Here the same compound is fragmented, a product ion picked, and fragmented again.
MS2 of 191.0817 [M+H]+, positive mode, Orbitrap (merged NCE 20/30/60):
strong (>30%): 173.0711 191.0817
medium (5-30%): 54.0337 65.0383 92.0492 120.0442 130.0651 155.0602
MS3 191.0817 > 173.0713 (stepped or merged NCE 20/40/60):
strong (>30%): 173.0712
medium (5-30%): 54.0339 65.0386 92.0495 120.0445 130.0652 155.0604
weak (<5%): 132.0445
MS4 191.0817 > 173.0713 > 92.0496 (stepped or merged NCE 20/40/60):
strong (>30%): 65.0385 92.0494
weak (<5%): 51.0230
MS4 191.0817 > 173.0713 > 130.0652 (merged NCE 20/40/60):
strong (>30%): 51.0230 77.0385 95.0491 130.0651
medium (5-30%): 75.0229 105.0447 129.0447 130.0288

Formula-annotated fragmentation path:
C10H11N2O2+ -(H2O)-> C10H9N2O+ -(CHNO)-> C9H8N+
Q: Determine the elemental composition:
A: C10H10N2O2
Q: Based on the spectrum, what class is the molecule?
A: Diazanaphthalenes / Benzodiazines
Q: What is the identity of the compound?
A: Chrysogine
Q: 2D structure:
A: CC(O)c1nc(=O)c2ccccc2[nH]1
Q: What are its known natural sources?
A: Penicillium chrysogenum, Gibberella pulicaris, Fusarium roseum
